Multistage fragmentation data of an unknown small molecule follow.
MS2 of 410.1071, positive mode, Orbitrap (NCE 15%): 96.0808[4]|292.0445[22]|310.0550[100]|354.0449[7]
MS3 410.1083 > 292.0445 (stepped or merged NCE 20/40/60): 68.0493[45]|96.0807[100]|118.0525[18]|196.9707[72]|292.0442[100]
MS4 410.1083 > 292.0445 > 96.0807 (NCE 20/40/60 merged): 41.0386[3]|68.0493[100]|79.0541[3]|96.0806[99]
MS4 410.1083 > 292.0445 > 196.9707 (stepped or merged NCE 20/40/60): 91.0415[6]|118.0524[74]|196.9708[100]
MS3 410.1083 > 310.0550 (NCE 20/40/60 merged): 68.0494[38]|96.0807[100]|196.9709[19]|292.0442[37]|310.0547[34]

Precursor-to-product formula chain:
C18H25BrN3O3+ -(C5H10O3)-> C13H15BrN3+ -(C7H5BrN2)-> C6H10N+
C18H25BrN3O3+ -(C5H10O3)-> C13H15BrN3+ -(C6H9N)-> C7H6BrN2+
C18H25BrN3O3+ -(C5H8O2)-> C13H17BrN3O+
Q: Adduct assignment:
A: [M+H]+
Q: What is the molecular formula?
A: C18H24BrN3O3
Q: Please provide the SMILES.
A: CC(C)(C)OC(=O)N1C2CCC(C2)C1C(=O)Nc1ccc(Br)cc1N
